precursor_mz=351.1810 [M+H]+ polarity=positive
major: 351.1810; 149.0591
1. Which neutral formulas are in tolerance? C20H30OS2 (-0.2 ppm), C15H23ClN8 (+0.9 ppm), C20H22N4O2 (-1.6 ppm), C11H24FN8O2P (-1.9 ppm); 24 CHNOPSFCl formulas within 5 ppm
2. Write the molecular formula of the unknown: C20H22N4O2
3. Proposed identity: 1-(3-METHOXY-4-METHYLBENZOYL)-3-{3-METHYL-3H-IMIDAZO[4,5-B]PYRIDIN-2-YL}PYRROLIDINE
4. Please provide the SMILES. COc1cc(C(=O)N2CCC(c3nc4cccnc4n3C)C2)ccc1C
5. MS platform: Orbitrap ID-X
6. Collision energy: 20% (normalized)
